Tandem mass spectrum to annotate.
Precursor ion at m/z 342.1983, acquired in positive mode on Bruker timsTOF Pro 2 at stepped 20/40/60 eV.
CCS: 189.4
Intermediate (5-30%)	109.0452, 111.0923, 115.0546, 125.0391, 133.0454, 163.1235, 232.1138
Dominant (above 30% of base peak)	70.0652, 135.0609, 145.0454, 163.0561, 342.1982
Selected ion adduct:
[M+H]+
Provide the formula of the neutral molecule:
C20H24FN3O
What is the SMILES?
Cc1nn(C)c(C)c1C1CCCN1C(=O)C1CC1c1ccc(F)cc1
